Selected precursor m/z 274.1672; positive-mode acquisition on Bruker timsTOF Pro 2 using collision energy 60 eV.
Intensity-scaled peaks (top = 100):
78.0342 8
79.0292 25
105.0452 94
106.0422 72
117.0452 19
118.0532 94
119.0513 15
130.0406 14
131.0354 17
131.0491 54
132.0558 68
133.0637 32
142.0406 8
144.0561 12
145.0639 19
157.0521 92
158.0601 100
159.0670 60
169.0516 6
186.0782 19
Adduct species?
[M+H]+
How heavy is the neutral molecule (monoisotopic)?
273.1590
What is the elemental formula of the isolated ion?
C14H20N5O+
Base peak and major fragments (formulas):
186.0782 C9H8N5+; 159.0670 C8H7N4+; 157.0521 C8H5N4+; 106.0422 C5H4N3+; 79.0292 C4H3N2+
Assign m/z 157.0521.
C8H5N4+
m/z 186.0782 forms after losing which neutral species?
C5H12O
Give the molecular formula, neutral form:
C14H19N5O
Ring/double-bond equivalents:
8
Functional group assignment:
alcohol, aniline nitrogen, pyrimidine
Enter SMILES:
c1nccnc1-c1ccnc(NCC(O)C(C)(C)C)n1
Common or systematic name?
3,3-dimethyl-1-{[4-(pyrazin-2-yl)pyrimidin-2-yl]amino}butan-2-ol
